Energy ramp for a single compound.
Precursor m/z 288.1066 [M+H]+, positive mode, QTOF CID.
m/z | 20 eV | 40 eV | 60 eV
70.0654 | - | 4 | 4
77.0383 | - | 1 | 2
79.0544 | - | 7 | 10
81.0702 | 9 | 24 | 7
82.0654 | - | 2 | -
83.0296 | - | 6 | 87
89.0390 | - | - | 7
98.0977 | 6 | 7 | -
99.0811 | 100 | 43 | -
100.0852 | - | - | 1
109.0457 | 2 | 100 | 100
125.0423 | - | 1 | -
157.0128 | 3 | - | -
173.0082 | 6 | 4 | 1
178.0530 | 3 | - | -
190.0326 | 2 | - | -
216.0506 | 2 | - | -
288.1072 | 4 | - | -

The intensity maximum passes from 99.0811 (C6H11O+) at low energy to 109.0457 (C7H6F+) at high energy.
FRAGMENTS	109.0457 C7H6F+, 99.0811 C6H11O+, 81.0702 C6H9+, 79.0544 C6H7+
FORMULA	C13H18FNO3S
NAME	4-fluoro-2-methyl-N-[1-(oxolan-2-yl)ethyl]benzene-1-sulfonamide
SMILES	Cc1cc(F)ccc1S(=O)(=O)NC(C)C1CCCO1
